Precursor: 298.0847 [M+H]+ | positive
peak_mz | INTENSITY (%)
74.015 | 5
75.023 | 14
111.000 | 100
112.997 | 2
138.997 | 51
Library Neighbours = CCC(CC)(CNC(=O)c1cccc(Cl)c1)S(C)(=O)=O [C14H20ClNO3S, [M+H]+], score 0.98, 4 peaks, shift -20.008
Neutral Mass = 297.0768
Formula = C14H16ClNO4
Fragments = 111.000 C6H4Cl+, 75.023 C6H3+, 74.015 C6H2+
Groups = carboxylic acid; amide; methoxy; benzene ring; pyrrolidine; aryl chloride
Smiles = COCC1(C(=O)O)CCCN1C(=O)c1ccccc1Cl
Name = 1-(2-chlorobenzoyl)-2-(methoxymethyl)pyrrolidine-2-carboxylic acid
Instrument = Bruker timsTOF Pro 2
Collision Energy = 60 eV
Ccs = 158.4
